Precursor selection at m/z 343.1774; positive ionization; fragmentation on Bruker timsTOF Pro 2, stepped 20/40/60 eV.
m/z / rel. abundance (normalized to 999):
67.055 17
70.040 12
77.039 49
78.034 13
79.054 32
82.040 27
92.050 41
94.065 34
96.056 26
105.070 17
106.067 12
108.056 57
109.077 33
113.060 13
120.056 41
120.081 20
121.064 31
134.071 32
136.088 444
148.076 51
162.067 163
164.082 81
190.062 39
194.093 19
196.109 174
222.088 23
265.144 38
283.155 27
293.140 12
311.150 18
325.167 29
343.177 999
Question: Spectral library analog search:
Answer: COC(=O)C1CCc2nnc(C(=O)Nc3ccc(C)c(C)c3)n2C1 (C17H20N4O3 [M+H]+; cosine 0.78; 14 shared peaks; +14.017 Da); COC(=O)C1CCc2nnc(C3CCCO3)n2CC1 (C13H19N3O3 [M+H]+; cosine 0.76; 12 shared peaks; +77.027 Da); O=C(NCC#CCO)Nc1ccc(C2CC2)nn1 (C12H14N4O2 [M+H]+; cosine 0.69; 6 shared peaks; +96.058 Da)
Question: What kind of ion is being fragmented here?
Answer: [M+H]+
Question: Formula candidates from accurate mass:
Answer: C15H29ClF2N2S (-2.0 ppm), C18H22N4O3 (+2.7 ppm), C13H22F4N4O2 (+6.5 ppm), C11H19FN10O2 (+7.2 ppm), C11H27N4O6P (+9.7 ppm); 47 CHNOPSFCl formulas within 10 ppm
Question: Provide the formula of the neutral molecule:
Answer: C18H22N4O3
Question: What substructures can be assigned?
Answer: ester, amide, methoxy, benzene ring
Question: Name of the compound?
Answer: methyl 3-[(3,4-dimethylphenyl)carbamoyl]-5H,6H,7H,8H,9H-[1,2,4]triazolo[4,3-a]azepine-7-carboxylate
Question: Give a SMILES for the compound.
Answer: C1CC(C(=O)OC)CCc2nnc(C(=O)Nc3ccc(C)c(C)c3)n21
